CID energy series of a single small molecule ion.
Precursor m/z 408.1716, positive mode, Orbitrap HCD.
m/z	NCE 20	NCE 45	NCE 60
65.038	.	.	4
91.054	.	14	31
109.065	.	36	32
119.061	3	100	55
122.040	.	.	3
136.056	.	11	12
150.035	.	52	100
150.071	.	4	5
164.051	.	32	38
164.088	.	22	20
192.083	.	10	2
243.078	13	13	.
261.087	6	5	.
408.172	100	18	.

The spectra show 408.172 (C23H23FN3O3+) as the strongest signal at low energy, with 150.035 (C8H5FNO+) taking its place at high energy.
ADDUCT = [M+H]+
FRAGMENTS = 243.078 C13H11N2O3+, 164.088 C10H11FN+, 164.051 C9H7FNO+, 150.035 C8H5FNO+, 136.056 C8H7FN+, 91.054 C7H7+
FORMULA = C23H22FN3O3
SMILES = COc1cc(=O)n(-c2ccccc2C)nc1C(=O)N1c2ccc(F)cc2CCC1C
